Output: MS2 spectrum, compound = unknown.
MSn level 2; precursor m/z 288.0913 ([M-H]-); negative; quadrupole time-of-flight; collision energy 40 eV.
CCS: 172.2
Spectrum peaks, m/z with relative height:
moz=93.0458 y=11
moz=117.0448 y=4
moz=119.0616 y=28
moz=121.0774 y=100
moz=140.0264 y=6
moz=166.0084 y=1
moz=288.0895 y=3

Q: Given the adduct [M-H]-, what is the neutral mass? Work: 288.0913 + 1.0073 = 289.0986 Da.
Mass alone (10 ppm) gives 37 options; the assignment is C15H16ClN3O, error +1.3 ppm, RDBE 9.
My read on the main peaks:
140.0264 C7H7ClN-, loss of C8H8N2O
121.0774 C7H9N2-, loss of C8H6ClNO
119.0616 C7H7N2-, loss of C8H8ClNO
117.0448 C7H5N2-, loss of C8H10ClNO
93.0458 C5H5N2-, loss of C10H10ClNO
Structural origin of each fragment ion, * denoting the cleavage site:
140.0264 *Nc1ccc(C)c(Cl)c1
121.0774 *c1[nH]nc2c1CCCC2
119.0616 *c1[nH]nc2c1CCCC2
Assigned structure Cc1ccc(NC(=O)c2[nH]nc3c2CCCC3)cc1Cl; molecular formula C15H16ClN3O.
